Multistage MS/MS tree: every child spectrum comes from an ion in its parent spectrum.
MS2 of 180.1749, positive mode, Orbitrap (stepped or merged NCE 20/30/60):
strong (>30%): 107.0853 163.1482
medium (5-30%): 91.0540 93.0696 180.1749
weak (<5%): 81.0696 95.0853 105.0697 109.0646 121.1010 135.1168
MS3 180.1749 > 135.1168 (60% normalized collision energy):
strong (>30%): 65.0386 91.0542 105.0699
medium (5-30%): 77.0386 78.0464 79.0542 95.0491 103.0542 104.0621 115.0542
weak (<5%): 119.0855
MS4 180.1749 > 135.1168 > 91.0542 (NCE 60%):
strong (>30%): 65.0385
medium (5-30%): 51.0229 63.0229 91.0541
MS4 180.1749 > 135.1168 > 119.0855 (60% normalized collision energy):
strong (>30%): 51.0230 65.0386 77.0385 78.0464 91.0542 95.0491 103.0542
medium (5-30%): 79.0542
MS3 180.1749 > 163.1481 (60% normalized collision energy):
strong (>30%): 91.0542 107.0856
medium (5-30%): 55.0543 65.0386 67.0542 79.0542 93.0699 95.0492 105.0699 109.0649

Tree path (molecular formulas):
C12H22N+ -(C2H7N)-> C10H15+ -(C3H8)-> C7H7+
C12H22N+ -(C2H7N)-> C10H15+ -(CH4)-> C9H11+
C12H22N+ -(H3N)-> C12H19+
1. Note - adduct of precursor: [M+H]+
2. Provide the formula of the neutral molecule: C12H21N
3. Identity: Memantine
4. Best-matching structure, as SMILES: CC12CC3CC(C)(C1)CC(N)(C3)C2
